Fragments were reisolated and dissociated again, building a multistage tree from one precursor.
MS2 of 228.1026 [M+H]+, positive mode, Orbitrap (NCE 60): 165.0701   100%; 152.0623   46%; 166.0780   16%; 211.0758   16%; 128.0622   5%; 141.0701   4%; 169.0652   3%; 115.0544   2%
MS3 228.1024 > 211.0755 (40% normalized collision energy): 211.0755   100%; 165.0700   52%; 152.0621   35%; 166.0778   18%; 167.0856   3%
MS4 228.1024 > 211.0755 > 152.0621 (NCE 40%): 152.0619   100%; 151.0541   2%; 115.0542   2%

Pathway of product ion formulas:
C14H14NO2+ -(H3N)-> C14H11O2+ -(C2H3O2)-> C12H8+
FORMULA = C14H13NO2
SMILES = NCc1ccc(-c2cccc(C(=O)O)c2)cc1
